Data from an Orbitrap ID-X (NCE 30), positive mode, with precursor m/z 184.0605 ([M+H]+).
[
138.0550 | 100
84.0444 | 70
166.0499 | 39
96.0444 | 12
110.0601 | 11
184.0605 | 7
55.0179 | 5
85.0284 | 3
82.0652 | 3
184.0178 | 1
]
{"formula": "C8H9NO4", "rdbe": "5", "groups": "carboxylic acid, pyridine", "smiles": "C(C(=O)O)n1c(C)cc(O)cc1=O"}
